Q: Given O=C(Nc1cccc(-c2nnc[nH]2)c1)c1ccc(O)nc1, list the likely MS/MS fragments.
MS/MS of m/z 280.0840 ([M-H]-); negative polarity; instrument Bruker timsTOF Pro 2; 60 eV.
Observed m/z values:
[94.030, 100] = C5H4NO- | [115.031, 3] | [117.048, 4] | [118.027, 5] | [118.041, 3] | [159.068, 22] = C8H7N4- | [185.047, 7] = C9H5N4O-
